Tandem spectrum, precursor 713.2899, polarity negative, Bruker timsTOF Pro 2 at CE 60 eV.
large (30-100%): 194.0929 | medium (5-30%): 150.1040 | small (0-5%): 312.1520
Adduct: [2M-H]-
Formula: C19H20FN3O3
Smiles: O=C(O)c1cn[nH]c1C1CCCCN1C(=O)CC=Cc1cccc(F)c1
Name: 5-{1-[4-(3-fluorophenyl)but-3-enoyl]piperidin-2-yl}-1H-pyrazole-4-carboxylic acid
